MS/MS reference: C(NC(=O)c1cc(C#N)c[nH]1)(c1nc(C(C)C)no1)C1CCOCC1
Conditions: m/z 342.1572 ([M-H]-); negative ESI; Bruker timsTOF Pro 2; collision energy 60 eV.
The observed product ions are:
abundant (above 30% of base peak): 91.0307 [C5H3N2-] | less abundant (5-30%): 116.0262 [C6H2N3-] 90.0234 [C5H2N2-] 200.0826 [C11H10N3O-] | low abundance (below 5%): 96.0205 118.0178
CCS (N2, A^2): 193.2
